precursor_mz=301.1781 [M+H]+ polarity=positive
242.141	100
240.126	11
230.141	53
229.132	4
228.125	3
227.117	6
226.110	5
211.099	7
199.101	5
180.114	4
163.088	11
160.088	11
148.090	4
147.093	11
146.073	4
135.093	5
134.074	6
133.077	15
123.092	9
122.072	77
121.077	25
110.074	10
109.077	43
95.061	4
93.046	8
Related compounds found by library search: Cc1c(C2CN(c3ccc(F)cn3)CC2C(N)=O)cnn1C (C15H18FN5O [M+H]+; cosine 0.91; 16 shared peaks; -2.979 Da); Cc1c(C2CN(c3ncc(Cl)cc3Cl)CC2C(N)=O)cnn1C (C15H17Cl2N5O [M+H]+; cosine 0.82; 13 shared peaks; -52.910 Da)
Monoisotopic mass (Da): 300.1699
Formulas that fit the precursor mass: C14H25ClN4O (-2.9 ppm), C15H20N6O (+3.2 ppm), C14H27F3OS (-8.8 ppm), C16H25FO4 (-9.5 ppm); 22 CHNOPSFCl formulas within 10 ppm
Best-fit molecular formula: C15H20N6O
Formula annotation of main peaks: 242.141 C13H16N5+; 230.141 C12H16N5+; 122.072 C6H8N3+; 121.077 C7H9N2+; 109.077 C6H9N2+
Tentative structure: Cc1cnc(N2CC(C(N)=O)C(c3cnn(C)c3C)C2)nc1
Name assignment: (3R,4S)-4-(1,5-dimethyl-1H-pyrazol-4-yl)-1-(5-methylpyrimidin-2-yl)pyrrolidine-3-carboxamide
Instrument: Bruker timsTOF Pro 2
Energy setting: 40 eV
Collision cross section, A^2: 173.9
